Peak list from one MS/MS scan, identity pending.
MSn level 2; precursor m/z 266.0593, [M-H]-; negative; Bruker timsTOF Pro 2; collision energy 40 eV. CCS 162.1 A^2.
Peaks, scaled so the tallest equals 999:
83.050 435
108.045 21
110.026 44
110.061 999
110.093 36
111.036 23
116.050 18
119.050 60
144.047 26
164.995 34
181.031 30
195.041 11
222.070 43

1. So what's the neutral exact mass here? 267.0662
2. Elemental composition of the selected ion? C13H13ClNO3-
3. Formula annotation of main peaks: 222.070 C12H13ClNO-; 110.061 C6H8NO-; 110.026 C5H4NO2-; 83.050 C5H7O-
4. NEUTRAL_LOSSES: CO2 (carbon dioxide) to 222.070
5. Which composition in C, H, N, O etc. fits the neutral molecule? C13H14ClNO3
6. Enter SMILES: CC(NC(=O)C1CC1C(=O)O)c1ccccc1Cl
